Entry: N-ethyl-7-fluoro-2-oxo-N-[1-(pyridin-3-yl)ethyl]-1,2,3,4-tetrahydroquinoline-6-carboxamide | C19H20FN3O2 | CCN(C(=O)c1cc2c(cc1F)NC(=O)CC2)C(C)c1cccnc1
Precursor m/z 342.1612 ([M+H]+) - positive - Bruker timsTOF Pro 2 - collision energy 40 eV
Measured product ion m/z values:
# mz | Abund | assignment
192.047 | 1.00 | C10H7FNO2+
108.082 | 0.50 | 
191.062 | 0.40 | C10H8FN2O+
106.066 | 0.31 | 
219.094 | 0.08 | C12H12FN2O+
93.059 | 0.06 | 
151.124 | 0.05 | 
342.162 | 0.05 | C19H21FN3O2+
80.051 | 0.04 | 
324.152 | 0.04 | C19H19FN3O+
164.052 | 0.03 | C9H7FNO+
121.077 | 0.03 | 
237.104 | 0.02 | C12H14FN2O2+
